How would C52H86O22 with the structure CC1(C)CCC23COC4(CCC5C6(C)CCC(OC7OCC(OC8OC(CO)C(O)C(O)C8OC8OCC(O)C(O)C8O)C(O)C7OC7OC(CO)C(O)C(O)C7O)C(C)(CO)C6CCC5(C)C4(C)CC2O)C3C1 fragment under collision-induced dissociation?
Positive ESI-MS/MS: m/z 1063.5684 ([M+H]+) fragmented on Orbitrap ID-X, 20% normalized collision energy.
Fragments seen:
457.3680:999[C30H49O3+] 439.3578:735[C30H47O2+] 295.1029:588[C11H19O9+] 233.1903:334[C16H25O+] 259.0811:284[C11H15O7+] 145.0491:192[C6H9O4+] 421.3469:180[C30H45O+] 115.0388:176[C5H7O3+]
